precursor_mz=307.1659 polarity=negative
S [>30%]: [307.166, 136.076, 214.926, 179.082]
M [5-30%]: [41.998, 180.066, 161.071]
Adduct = [M-H]-
Formula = C16H24N2O4
Fragments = 179.082 C9H11N2O2-, 136.076 C8H10NO-, 41.998 CNO-
Instrument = Orbitrap ID-X
Collision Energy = NCE 45
